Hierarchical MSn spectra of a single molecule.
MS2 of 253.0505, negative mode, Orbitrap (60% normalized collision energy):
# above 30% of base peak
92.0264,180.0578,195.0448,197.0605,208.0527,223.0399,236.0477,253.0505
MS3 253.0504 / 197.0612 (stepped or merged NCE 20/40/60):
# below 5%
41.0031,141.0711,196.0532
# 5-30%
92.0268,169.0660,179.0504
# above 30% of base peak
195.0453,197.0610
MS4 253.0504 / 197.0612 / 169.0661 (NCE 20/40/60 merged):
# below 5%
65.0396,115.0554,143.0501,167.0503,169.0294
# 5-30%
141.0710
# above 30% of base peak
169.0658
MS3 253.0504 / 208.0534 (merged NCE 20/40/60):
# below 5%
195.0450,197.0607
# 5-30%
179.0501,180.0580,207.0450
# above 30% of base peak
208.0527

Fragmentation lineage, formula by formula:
C15H9O4-, minus C2O2 gives C13H9O2-, minus CO gives C12H9O-
C15H9O4-, minus CHO2 gives C14H8O2-
Note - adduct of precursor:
[M-H]-
So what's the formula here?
C15H10O4
State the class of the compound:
Phenylpropanoids and polyketides > Flavonoids
Which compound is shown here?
3,7-dihydroxyflavone
Annotation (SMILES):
O=c1c(O)c(-c2ccccc2)oc2cc(O)ccc12
What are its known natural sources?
Zuccagnia punctata
